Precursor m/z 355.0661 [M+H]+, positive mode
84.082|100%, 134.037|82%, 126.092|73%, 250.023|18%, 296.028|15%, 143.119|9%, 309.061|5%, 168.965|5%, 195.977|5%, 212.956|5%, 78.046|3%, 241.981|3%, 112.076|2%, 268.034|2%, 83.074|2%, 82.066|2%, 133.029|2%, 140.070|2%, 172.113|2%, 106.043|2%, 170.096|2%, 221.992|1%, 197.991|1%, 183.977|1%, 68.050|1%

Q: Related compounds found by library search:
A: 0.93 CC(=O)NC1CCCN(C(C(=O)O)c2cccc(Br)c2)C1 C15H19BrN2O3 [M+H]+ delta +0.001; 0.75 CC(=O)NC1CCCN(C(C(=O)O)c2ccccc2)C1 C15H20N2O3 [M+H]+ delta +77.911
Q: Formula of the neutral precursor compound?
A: C15H19BrN2O3
Q: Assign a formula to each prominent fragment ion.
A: 134.037 C8H6O2+, 126.092 C7H12NO+, 84.082 C5H10N+
Q: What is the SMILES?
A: CC(=O)NC1CCCN(C(C(=O)O)c2ccccc2Br)C1
Q: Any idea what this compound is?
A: 2-(2-bromophenyl)-2-(3-acetamidopiperidin-1-yl)acetic acid
Q: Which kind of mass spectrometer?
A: Bruker timsTOF Pro 2
Q: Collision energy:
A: 40 eV
Q: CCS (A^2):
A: 170.9
